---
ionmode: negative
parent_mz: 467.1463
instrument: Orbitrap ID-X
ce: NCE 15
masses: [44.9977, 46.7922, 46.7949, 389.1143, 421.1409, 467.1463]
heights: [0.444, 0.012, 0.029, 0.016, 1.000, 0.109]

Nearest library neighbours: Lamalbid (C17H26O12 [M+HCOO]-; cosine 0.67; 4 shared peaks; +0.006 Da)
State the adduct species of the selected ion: [M+HCOO]-
What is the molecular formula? C18H25F3N2O4S
Label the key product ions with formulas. 421.1409 C18H24F3N2O4S-
Putative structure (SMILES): COC1(CNC(=O)CCc2ccc(C(F)(F)F)cc2)CCN(S(C)(=O)=O)CC1
